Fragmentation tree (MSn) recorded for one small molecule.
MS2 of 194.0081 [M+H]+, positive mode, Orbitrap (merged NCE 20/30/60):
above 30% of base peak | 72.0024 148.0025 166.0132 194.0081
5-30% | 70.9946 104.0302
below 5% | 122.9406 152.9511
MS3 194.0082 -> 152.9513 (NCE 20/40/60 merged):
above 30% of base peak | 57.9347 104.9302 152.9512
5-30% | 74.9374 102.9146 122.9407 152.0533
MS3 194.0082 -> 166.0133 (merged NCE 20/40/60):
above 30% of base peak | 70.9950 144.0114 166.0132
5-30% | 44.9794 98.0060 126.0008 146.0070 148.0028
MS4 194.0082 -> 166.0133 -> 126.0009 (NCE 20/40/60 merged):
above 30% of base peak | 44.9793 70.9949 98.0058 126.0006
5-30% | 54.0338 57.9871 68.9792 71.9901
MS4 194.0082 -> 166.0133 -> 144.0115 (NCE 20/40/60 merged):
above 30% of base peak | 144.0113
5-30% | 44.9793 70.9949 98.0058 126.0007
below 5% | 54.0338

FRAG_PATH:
C6H6F2NO2S+ -(CO)-> C5H6F2NOS+ -(F2H2)-> C5H4NOS+
formula	C6H5F2NO2S
smiles	Cc1csc(C(F)(F)C(=O)O)n1
name	2,2-difluoro-2-(4-methyl-1,3-thiazol-2-yl)acetic acid
